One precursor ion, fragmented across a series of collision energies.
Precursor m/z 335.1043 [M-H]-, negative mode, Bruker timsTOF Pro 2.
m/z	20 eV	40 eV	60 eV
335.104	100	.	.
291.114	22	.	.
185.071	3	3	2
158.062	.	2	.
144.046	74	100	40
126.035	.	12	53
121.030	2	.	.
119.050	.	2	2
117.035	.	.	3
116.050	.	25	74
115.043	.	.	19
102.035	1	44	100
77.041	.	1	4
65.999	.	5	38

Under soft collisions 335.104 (C19H15N2O4-) leads; under hard collisions 102.035 (C7H4N-) leads.
Fragments	291.114 C18H15N2O2-; 144.046 C9H6NO-; 126.035 C9H4N-; 116.050 C8H6N-; 115.043 C8H5N-; 102.035 C7H4N-; 65.999 C3NO-
Formula	C19H16N2O4
Smiles	CC(NC(=O)c1cccc(C(=O)O)c1)c1ncc(-c2ccccc2)o1
